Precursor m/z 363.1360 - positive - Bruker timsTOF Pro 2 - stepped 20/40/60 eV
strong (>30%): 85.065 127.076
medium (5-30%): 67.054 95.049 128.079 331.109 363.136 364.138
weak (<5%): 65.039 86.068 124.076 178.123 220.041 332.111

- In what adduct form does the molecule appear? [M+H]+
- Write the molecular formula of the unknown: C16H21F3N2O2S
- SMILES: COCCC1(C(=O)N2CCC(c3nc(C(F)(F)F)cs3)CC2)CC1
